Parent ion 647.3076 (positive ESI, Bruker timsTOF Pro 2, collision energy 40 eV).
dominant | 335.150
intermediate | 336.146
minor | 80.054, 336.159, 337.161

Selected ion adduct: [2M+Na]+
Formula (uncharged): C17H20N4O2
Elemental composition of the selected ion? C34H40N8NaO4+
